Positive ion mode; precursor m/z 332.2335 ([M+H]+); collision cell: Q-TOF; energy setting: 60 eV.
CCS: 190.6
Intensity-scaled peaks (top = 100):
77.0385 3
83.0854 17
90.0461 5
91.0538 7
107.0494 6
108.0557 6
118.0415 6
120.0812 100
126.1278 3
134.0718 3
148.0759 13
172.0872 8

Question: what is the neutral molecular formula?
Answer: C19H29N3O2
Question: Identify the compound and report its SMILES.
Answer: CNC(=O)c1ccc(CN(C)C(=O)C(N)CC2CCCCC2)cc1
